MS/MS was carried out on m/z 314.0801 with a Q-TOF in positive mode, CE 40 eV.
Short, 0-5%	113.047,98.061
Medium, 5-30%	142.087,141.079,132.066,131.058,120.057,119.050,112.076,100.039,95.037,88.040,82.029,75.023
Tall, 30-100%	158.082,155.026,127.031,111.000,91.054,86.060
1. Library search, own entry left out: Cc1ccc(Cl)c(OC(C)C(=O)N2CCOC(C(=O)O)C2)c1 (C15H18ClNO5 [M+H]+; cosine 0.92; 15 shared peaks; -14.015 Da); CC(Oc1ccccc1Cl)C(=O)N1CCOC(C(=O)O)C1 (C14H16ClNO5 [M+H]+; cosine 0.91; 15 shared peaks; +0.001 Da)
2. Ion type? [M+H]+
3. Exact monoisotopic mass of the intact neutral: 313.0717
4. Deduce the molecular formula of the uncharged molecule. C14H16ClNO5
5. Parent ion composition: C14H17ClNO5+
6. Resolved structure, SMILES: CC(Oc1ccc(Cl)cc1)C(=O)N1CCOC(C(=O)O)C1
